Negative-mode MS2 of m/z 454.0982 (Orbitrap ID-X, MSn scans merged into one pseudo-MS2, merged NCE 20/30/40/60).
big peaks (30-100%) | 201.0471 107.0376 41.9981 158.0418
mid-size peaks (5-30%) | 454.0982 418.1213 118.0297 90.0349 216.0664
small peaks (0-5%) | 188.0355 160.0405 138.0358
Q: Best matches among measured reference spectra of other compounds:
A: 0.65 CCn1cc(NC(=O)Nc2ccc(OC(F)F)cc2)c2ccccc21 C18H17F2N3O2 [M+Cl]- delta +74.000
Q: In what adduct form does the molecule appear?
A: [M+Cl]-
Q: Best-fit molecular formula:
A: C20H19F2N3O5
Q: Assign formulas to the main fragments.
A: 418.1213 C20H18F2N3O5-, 216.0664 C12H10NO3-, 188.0355 C10H6NO3-, 160.0405 C9H6NO2-, 158.0418 C7H6F2NO-, 118.0297 C7H4NO-, 90.0349 C6H4N-, 41.9981 CNO-
Q: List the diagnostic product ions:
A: 41.9981 = cyanate
Q: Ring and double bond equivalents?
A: 12
Q: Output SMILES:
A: O=C(Nc1ccc(OC(F)F)cc1)NC1CC(=O)N(c2ccc3c(c2)OCCO3)C1
